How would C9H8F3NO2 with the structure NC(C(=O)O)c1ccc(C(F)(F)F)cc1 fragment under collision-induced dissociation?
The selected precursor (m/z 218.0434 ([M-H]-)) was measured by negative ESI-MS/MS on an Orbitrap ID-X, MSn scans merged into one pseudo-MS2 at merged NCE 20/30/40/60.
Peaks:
<113.027, 27>, <133.033, 54>, <134.041, 23>, <154.047, 100>
